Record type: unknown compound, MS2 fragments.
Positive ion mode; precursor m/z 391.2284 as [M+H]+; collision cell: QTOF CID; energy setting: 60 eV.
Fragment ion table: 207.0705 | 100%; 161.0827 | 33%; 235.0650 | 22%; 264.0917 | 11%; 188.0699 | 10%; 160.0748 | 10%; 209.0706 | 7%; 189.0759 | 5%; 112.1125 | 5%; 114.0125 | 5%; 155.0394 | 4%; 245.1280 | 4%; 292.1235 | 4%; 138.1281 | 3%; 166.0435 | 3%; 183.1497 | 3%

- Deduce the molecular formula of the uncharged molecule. C19H30N6OS
- Structural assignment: CSc1nc2nc(C)c(CC(=O)NCCCN3CCCCC3C)c(C)n2n1
